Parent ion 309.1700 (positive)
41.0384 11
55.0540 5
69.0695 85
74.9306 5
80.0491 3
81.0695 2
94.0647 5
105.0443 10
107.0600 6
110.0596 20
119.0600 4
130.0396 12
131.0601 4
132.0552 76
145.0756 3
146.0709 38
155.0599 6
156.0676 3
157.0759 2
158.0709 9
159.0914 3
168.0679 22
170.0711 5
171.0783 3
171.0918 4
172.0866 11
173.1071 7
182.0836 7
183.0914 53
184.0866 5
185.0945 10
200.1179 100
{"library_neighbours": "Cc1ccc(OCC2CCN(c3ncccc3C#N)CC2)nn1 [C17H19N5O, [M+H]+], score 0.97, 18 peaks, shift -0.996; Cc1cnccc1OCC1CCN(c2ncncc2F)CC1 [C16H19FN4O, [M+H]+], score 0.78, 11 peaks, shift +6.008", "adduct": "[M+H]+", "neutral_mass": "308.1637", "candidate_formulas": "C17H24O5 (+1.1 ppm), C18H28S2 (-1.7 ppm), C18H20N4O (-3.2 ppm); 13 CHNOPSFCl formulas within 5 ppm", "formula": "C18H20N4O", "fragments": "200.1179 C12H14N3+; 183.0914 C12H11N2+; 146.0709 C8H8N3+; 132.0552 C7H6N3+; 69.0695 C5H9+", "groups": "nitrile, pyridine, piperidine", "smiles": "Cc1cnccc1OCC1CCN(c2cccnc2C#N)CC1", "instrument": "Orbitrap ID-X", "collision_energy": "NCE 60"}
